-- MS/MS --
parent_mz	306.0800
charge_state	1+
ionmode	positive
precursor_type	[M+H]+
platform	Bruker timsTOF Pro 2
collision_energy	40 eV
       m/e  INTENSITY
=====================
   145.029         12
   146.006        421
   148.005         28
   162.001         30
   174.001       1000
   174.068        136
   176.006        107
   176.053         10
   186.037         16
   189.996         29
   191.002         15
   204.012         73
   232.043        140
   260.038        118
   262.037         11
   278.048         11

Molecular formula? C15H15NO4S
What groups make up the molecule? ester, benzene ring, thiazole
Inferred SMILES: CCOC(=O)c1nc(-c2ccc3c(c2)OCCCO3)cs1
